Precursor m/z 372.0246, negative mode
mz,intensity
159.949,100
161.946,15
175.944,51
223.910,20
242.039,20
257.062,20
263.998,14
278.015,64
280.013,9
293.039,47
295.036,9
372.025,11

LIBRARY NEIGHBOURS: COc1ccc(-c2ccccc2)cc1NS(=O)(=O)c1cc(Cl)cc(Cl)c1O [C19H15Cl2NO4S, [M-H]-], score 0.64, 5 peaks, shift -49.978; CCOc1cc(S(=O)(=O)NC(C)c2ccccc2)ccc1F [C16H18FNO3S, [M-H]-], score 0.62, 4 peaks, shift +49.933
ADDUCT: [M-H]-
CANDIDATE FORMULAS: C9H16ClF4N3O2S2 (+2.7 ppm), C16H17Cl2NO3S (+3.4 ppm), C19H7N3O6 (-4.3 ppm), C16H14Cl2FNO4 (+9.3 ppm); 167 CHNOPSFCl formulas within 10 ppm
FORMULA: C16H17Cl2NO3S
FRAGMENTS: 223.910 C6H2Cl2O3S-, 159.949 C6H2Cl2O-
SMILES: COc1c(S(=O)(=O)Nc2ccccc2C(C)C)ccc(Cl)c1Cl
NAME: 3,4-dichloro-2-methoxy-N-[2-(propan-2-yl)phenyl]benzene-1-sulfonamide
INSTRUMENT: Bruker timsTOF Pro 2
COLLISION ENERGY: 40 eV
CCS: 181.1
